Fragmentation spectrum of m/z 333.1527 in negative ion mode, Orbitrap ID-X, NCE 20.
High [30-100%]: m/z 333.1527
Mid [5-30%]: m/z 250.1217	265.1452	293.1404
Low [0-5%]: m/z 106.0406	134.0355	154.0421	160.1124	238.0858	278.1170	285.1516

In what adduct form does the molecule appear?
[M-H]-
Monoisotopic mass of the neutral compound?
334.1605
Proposed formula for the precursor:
C17H19F2N4O-
Fragment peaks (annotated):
293.1404 C17H17N4O-; 285.1516 C16H18FN4-; 278.1170 C16H14N4O-; 265.1452 C16H17N4-
What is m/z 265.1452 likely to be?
C16H17N4-
Precursor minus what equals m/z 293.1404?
F2H2
Formula:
C17H20F2N4O
RDB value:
9
Detected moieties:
urea, benzene ring, pyrazole
SMILES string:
Cn1ncc(NC(=O)N2CC(C)(C)C2c2ccccc2)c1C(F)F
